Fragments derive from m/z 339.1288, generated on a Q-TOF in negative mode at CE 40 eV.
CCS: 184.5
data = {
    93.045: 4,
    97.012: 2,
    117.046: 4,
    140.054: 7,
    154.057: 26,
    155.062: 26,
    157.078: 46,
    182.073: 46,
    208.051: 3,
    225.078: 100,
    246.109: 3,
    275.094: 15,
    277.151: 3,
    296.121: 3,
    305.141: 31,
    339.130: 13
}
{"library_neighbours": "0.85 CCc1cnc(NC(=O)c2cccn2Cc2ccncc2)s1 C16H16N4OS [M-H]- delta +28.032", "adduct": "[M-H]-", "neutral_mass": "340.1358", "formula": "C18H20N4OS", "smiles": "CCC(C)c1csc(NC(=O)c2cccn2Cc2ccncc2)n1", "name": "N-[4-(butan-2-yl)-1,3-thiazol-2-yl]-1-[(pyridin-4-yl)methyl]-1H-pyrrole-2-carboxamide"}
